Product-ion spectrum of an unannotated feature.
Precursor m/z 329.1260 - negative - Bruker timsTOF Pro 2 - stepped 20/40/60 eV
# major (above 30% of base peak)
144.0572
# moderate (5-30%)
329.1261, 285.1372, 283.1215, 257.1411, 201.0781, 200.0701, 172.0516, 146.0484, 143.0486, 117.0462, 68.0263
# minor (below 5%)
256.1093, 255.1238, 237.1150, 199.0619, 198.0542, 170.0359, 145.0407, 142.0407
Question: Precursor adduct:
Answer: [M-H]-
Question: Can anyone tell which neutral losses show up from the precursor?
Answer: CO2 (carbon dioxide) to 285.1372; CH2O2 (formic acid (or H2O + CO)) to 283.1215
Question: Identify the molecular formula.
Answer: C16H18N4O4
Question: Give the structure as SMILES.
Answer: c1(-n2cncn2)ccc(C(=O)N(CC(=O)O)C2CCOCC2)cc1
